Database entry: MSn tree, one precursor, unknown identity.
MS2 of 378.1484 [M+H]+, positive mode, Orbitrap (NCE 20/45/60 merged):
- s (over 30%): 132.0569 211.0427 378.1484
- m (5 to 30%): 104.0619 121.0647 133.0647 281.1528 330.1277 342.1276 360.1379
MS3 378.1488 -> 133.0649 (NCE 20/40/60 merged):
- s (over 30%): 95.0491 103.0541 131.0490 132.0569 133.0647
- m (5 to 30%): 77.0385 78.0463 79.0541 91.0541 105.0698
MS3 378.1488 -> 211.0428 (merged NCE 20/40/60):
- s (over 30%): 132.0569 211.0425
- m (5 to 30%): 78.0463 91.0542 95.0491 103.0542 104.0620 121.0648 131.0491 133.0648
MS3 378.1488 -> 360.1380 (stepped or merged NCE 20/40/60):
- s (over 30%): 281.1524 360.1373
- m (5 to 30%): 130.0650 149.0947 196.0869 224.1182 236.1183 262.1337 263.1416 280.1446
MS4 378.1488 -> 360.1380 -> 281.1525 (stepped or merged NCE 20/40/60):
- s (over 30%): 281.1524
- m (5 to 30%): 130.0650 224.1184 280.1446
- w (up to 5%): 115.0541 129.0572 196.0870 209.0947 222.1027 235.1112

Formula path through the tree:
C18H24N3O4S+ -(C9H15N3O3S)-> C9H9O+
C18H24N3O4S+ -(C8H13N3O)-> C10H11O3S+
C18H24N3O4S+ -(H2O)-> C18H22N3O3S+ -(CH3O2S)-> C17H19N3O+
What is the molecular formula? C18H23N3O4S. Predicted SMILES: c1(C2CCOCC2)cc(NC(=O)c2cc(S(C)(=O)=O)ccc2CC)n[nH]1.
